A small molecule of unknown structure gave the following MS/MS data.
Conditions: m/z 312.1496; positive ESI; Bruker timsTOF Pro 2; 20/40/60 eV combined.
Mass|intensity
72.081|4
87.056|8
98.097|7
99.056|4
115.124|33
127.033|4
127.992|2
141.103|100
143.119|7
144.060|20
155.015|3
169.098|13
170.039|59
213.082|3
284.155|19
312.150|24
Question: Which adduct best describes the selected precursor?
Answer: [M+H]+
Question: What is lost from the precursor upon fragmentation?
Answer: CO (carbon monoxide) to 284.155
Question: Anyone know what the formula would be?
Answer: C13H21N5O2S
Question: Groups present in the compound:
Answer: lactam, urea, piperazine
Question: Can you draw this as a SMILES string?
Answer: c1(C(C)C)nnc(NC(=O)N2CCNC(=O)C2C(C)C)s1
